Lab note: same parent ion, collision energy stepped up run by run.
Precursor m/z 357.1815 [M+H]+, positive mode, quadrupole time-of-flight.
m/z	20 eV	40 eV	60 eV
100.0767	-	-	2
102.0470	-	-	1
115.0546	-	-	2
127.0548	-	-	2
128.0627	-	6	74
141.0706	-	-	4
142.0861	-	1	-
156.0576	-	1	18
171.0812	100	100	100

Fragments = 171.0812 C12H11O+, 156.0576 C11H8O+, 128.0627 C10H8+
Formula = C20H24N2O4
Smiles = COc1ccc2cc(CNC(=O)C3(O)CCCN(C(C)=O)C3)ccc2c1
